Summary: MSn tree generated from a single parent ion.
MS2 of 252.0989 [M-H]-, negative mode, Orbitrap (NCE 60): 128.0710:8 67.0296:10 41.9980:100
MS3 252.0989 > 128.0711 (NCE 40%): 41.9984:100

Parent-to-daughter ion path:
C11H14N3O4- -(C5H4N2O2)-> C6H10NO2-
Molecular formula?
C11H15N3O4
Candidate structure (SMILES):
O=C(O)Cn1cc(NC(=O)C2CCCCO2)cn1
